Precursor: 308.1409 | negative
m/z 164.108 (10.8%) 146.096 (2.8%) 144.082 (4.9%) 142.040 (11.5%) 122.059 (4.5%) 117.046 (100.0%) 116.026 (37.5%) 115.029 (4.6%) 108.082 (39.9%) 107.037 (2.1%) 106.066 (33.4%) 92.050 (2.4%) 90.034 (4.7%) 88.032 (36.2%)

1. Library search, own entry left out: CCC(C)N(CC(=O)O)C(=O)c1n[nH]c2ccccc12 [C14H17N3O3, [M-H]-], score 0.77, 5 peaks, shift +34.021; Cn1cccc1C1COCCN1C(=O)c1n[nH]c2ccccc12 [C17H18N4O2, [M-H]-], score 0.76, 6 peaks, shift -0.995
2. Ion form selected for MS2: [M-H]-
3. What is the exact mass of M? 309.1477
4. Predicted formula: C18H19N3O2
5. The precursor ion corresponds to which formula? C18H18N3O2-
6. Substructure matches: amide; benzene ring; pyrrolidine; furan; pyrazole
7. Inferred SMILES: c1(CC)ccc(C2CCCN2C(=O)c2n[nH]c3ccccc23)o1
8. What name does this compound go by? 3-[2-(5-ethylfuran-2-yl)pyrrolidine-1-carbonyl]-1H-indazole
9. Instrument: Bruker timsTOF Pro 2
10. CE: 60 eV
11. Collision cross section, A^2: 180.5
